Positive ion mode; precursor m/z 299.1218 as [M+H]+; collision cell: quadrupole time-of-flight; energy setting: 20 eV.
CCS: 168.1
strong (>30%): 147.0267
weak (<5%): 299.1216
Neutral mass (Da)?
298.1140
Top-ranked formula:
C17H18N2OS
Parent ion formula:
C17H19N2OS+
Peak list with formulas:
147.0267 C9H7S+
Which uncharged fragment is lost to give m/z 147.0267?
C8H12N2O
In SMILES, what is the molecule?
OCCN(Cc1cccnc1)Cc1csc2ccccc12
